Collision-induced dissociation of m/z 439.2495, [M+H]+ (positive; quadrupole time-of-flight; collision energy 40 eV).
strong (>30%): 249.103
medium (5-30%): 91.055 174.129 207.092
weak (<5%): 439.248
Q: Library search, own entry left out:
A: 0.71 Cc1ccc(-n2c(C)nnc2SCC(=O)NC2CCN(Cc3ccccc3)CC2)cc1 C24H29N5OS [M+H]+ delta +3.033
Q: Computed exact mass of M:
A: 438.2420
Q: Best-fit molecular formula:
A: C28H30N4O
Q: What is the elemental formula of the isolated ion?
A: C28H31N4O+
Q: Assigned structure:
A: O=C(CCc1nc2ccccc2n1-c1ccccc1)NC1CCN(Cc2ccccc2)CC1
